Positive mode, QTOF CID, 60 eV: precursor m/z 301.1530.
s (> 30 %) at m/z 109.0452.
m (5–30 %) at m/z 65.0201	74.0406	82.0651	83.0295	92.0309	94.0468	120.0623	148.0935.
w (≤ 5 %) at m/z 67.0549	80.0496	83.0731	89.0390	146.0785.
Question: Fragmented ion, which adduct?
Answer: [M+H]+
Question: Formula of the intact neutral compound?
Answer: C15H19F3N2O
Question: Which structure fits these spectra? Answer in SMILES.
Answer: O=C(Cc1cccc(F)c1)NC1CCN(CC(F)F)CC1
Question: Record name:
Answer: N-[1-(2,2-difluoroethyl)piperidin-4-yl]-2-(3-fluorophenyl)acetamide
